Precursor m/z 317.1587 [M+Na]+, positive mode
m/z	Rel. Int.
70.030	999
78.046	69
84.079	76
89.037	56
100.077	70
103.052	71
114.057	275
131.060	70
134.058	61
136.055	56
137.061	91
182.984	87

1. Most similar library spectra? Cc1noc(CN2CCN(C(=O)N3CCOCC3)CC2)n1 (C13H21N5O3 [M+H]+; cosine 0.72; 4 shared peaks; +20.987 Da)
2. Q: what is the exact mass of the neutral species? 294.1692
3. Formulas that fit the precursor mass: C14H22N4O3 (+1.0 ppm), C14H30O2S2 (+2.6 ppm), C12H27N2O4P (-4.6 ppm), C14H25ClF2N2 (+7.0 ppm), C12H19FN8 (-7.5 ppm); 13 CHNOPSFCl formulas within 10 ppm
4. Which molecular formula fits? C14H22N4O3
5. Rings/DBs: 6
6. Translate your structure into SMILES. C1COCCN1C(=O)N1CCCCCC1c1noc(C)n1
7. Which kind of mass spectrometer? Bruker timsTOF Pro 2
8. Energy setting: 60 eV
9. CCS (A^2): 172.7
